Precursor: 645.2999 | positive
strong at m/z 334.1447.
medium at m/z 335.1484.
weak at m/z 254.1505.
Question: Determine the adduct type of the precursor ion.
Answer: [2M+Na]+
Question: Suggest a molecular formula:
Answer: C16H25NO3S
Question: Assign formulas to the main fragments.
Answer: 334.1447 C16H25NNaO3S+
Question: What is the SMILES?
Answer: CCCN(C(=O)C(C)S(C)(=O)=O)C(CC)c1ccccc1
Question: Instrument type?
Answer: Bruker timsTOF Pro 2
Question: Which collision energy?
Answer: 40 eV
Question: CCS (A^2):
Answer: 250.4
